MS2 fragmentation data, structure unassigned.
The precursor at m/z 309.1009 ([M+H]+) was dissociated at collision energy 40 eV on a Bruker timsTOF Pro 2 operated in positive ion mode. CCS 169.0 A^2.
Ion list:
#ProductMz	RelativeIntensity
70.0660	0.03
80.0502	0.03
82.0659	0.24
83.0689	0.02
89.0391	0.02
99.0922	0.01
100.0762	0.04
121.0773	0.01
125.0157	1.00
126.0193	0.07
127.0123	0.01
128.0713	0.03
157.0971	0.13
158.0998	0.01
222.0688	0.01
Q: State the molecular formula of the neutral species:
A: C15H17ClN2O3
Q: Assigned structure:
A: O=C1COC2CCN(C(=O)Cc3ccccc3Cl)CC2N1
